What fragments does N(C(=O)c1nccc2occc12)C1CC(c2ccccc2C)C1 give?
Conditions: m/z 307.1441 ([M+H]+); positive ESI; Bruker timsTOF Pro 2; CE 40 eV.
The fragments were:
over 30%: 105.071 [C8H9+] 117.071 [C9H9+] 118.029 [C7H4NO+] 130.078 [C10H10+] 145.102 [C11H13+]
5 to 30%: 91.055 [C7H7+] 103.055 [C8H7+] 115.055 [C9H7+] 128.063 [C10H8+] 129.070 [C10H9+] 143.086 [C11H11+] 146.024 [C8H4NO2+]
up to 5%: 77.039 [C6H5+] 79.054 [C6H7+] 127.055 [C10H7+]
CCS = 180.3
